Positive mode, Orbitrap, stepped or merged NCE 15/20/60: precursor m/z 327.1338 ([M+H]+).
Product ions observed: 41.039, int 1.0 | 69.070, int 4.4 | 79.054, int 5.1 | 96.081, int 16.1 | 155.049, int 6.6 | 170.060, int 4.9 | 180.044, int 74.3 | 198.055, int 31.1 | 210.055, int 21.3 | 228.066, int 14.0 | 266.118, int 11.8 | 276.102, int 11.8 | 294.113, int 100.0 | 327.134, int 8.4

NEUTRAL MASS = 326.1267
PRECURSOR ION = C18H19N2O4+
FRAGMENTS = 294.113 C18H16NO3+, 276.102 C18H14NO2+, 266.118 C17H16NO2+, 210.055 C13H8NO2+, 198.055 C12H8NO2+, 180.044 C12H6NO+, 155.049 C11H7O+, 96.081 C6H10N+
FORMULA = C18H18N2O4
RDBE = 11
CLASS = Organoheterocyclic compounds > Isoquinolines and derivatives > Isoquinolones and derivatives
GROUPS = amide, imide, benzene ring
SMILES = O=C(CCCCCN1C(=O)c2cccc3cccc(c23)C1=O)NO
NAME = scriptaid
